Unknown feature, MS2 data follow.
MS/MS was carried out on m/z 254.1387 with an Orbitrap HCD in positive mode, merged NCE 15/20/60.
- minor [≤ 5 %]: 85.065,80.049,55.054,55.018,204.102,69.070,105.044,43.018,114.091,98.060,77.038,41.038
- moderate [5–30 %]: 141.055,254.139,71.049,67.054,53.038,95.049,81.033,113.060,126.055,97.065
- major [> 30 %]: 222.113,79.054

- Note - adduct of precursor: [M+H]+
- State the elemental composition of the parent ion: C13H20NO4+
- Fragmentation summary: 222.113 C12H16NO3+, 141.055 C7H9O3+, 79.054 C6H7+
- Neutral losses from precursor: CH4O (methanol) to 222.113
- Give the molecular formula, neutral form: C13H19NO4
- Please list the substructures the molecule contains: ester, amide, methoxy
- Resolved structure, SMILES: C1CC2CC(NC(=O)C3CCC3C(=O)OC)C1O2
- Record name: methyl 2-({7-oxabicyclo[2.2.1]heptan-2-yl}carbamoyl)cyclobutane-1-carboxylate
